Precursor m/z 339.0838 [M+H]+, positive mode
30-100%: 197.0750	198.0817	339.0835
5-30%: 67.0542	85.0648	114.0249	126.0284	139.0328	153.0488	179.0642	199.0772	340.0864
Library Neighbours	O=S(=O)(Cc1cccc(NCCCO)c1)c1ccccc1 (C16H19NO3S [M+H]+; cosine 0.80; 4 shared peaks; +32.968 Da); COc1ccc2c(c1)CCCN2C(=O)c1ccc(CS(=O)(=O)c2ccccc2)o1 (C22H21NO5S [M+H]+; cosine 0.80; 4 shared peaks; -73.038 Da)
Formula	C15H18N2O3S2
Fragments	197.0750 C9H13N2OS+; 153.0488 C7H9N2S+; 139.0328 C6H7N2S+; 114.0249 C4H6N2S+; 85.0648 C5H9O+
Smiles	O=S(=O)(Cc1csc(NCC2CCCO2)n1)c1ccccc1
Instrument	Bruker timsTOF Pro 2
Collision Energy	stepped 20/40/60 eV
Ccs	174.7
